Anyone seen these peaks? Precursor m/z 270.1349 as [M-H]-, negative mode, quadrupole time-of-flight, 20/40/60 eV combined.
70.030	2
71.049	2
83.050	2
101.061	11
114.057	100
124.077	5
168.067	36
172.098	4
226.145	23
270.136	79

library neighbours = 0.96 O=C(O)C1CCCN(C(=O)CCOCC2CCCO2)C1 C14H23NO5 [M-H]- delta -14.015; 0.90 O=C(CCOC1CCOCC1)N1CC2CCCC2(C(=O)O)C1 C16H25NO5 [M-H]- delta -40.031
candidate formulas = C13H21NO5 (+0.8 ppm), C11H23F2NO2S (+1.5 ppm), C14H25NS2 (-2.5 ppm), C11H18FN5O2 (-8.4 ppm); 13 CHNOPSFCl formulas within 10 ppm
formula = C13H21NO5
rdbe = 4
smiles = O=C(O)C1CCN(C(=O)CCOCC2CCCO2)C1
